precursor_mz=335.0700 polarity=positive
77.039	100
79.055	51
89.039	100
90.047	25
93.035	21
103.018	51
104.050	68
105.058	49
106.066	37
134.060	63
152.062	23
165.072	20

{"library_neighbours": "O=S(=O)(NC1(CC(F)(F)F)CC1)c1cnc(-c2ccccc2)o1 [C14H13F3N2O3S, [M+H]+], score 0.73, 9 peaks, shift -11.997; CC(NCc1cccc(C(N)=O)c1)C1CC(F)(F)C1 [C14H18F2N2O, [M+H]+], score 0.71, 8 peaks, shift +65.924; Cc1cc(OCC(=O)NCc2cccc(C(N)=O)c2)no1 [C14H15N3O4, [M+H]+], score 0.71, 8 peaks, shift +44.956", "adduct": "[M+H]+", "formula": "C15H14N2O5S", "fragments": "134.060 C8H8NO+; 104.050 C7H6N+; 89.039 C7H5+; 79.055 C6H7+; 77.039 C6H5+", "diagnostic_ions": "77.039 = phenyl", "smiles": "NC(=O)c1cccc(CNS(=O)(=O)c2ccc(C(=O)O)cc2)c1", "instrument": "Bruker timsTOF Pro 2", "collision_energy": "60 eV", "ccs": "170.5"}
